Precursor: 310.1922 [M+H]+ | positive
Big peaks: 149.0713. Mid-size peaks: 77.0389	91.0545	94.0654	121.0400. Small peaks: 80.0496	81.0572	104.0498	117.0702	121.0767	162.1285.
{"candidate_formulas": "C11H25ClFN7 (+1.7 ppm), C19H23N3O (+2.6 ppm), C17H28NO2P (-2.7 ppm), C9H24FN9S (-3.3 ppm); 15 CHNOPSFCl formulas within 10 ppm", "formula": "C19H23N3O", "fragments": "149.0713 C8H9N2O+, 121.0400 C6H5N2O+, 77.0389 C6H5+", "diagnostic_ions": "91.0545 = benzyl/tropylium; 77.0389 = phenyl", "groups": "amide, benzene ring, pyrrolidine, pyrazole", "smiles": "O=C(c1[nH]nc2c1CCCC2)N1CCC(Cc2ccccc2)C1", "instrument": "Bruker timsTOF Pro 2", "collision_energy": "60 eV", "ccs": "175.0"}
